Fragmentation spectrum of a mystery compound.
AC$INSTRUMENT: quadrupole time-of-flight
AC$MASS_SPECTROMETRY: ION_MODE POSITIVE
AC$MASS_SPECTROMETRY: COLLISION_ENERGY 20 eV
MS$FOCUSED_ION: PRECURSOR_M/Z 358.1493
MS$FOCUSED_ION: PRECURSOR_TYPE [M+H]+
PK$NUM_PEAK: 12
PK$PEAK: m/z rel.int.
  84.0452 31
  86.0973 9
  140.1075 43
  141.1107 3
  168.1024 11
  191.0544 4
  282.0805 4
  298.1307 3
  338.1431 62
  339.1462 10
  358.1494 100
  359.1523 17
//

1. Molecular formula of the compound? C15H18F3N5O2
2. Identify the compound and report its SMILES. CC(C)CN1CC(c2nc(-c3cn(C)nc3C(F)(F)F)no2)CC1=O
